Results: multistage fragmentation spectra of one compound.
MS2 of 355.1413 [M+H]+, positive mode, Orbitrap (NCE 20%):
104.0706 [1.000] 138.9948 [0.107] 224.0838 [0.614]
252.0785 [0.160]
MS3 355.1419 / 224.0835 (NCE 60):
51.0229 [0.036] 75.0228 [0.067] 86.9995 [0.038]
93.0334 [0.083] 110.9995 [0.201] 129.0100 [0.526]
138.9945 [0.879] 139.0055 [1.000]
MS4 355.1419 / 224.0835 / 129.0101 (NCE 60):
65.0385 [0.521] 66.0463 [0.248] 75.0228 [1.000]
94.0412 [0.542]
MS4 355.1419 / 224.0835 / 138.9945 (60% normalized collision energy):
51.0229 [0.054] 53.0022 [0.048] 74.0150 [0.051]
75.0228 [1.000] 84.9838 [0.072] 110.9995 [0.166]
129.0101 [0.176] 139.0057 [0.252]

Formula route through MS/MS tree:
C17H24ClN2O4+, minus C5H9NO3 gives C12H15ClNO+, minus C5H11N gives C7H4ClO+
Proposed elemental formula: C17H23ClN2O4
Output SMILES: COC(=O)CCNC(=O)C(CC(C)C)NC(=O)c1ccc(Cl)cc1
